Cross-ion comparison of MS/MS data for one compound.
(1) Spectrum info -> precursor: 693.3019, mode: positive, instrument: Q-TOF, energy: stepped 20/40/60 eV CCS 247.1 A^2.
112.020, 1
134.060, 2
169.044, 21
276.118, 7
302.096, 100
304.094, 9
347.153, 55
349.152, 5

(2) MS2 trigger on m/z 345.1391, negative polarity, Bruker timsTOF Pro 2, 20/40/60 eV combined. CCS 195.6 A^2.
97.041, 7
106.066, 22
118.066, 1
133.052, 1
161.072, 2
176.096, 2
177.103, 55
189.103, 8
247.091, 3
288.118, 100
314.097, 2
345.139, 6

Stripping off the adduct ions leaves 346.1473 from 693.3019 as [2M+H]+, 346.1464 from 345.1391 as [M-H]-.
{"formula": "C17H22N4O2S", "fragments": "from the [M-H]- precursor, 288.118 C15H18N3OS-; 189.103 C11H13N2O-; 177.103 C10H13N2O-; 106.066 C7H8N-", "smiles": "CCNC(=O)c1ccc(NCc2csc(CC(=O)NC)n2)c(C)c1"}
